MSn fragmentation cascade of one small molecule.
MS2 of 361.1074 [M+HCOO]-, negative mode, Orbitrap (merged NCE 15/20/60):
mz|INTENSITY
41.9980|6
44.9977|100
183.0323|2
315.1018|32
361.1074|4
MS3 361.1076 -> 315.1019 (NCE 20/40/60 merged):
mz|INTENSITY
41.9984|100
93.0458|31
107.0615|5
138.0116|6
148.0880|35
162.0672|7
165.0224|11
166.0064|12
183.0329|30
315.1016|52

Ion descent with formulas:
C17H18ClN4O3- -(CH2O2)-> C16H16ClN4O-
Formula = C16H17ClN4O
Name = 1-[(4-chlorophenyl)methyl]-3-[1-(pyridin-2-yl)azetidin-3-yl]urea
Smiles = O=C(NCc1ccc(Cl)cc1)NC1CN(c2ccccn2)C1
